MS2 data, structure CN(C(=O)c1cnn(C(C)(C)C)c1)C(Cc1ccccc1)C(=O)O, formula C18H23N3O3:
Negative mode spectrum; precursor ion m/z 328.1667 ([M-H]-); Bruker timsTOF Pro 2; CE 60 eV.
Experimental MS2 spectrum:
| m/z | rel. int. | ion |
|---|---|---|
| 123.093 | 100 | C7H11N2- |
| 67.030 | 17 | C3H3N2- |
| 124.052 | 13 | C5H6N3O- |
| 103.054 | 12 | C8H7- |
| 122.036 | 10 | C5H4N3O- |
| 107.061 | 7 | C6H7N2- |
| 121.040 | 6 |  |
| 140.050 | 6 | C10H6N- |
| 91.055 | 3 | C7H7- |
| 150.066 | 2 | C7H8N3O- |
